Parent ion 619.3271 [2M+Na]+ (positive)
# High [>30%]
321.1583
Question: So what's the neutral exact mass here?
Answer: 298.1681
Question: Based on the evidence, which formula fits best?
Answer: C18H22N2O2
Question: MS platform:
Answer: Bruker timsTOF Pro 2
Question: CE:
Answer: 20 eV
Question: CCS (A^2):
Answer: 258.8
